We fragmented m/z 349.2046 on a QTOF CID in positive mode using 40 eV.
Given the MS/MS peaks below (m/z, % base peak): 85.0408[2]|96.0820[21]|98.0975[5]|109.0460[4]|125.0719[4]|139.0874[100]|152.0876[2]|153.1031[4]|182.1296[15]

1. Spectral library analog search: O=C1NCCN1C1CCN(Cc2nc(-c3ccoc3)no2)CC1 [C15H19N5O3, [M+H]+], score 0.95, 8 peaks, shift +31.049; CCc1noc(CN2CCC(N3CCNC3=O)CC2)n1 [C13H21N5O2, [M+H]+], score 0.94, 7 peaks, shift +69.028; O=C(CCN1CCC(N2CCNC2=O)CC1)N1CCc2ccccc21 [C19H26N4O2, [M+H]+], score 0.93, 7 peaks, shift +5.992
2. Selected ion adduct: [M+H]+
3. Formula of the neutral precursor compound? C18H25FN4O2
4. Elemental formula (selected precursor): C18H26FN4O2+
5. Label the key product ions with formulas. 109.0460 C7H6F+; 98.0975 C6H12N+; 96.0820 C6H10N+
6. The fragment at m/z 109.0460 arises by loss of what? C11H20N4O2
7. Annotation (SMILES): CN(Cc1cccc(F)c1)C(=O)CN1CCC(N2CCNC2=O)CC1
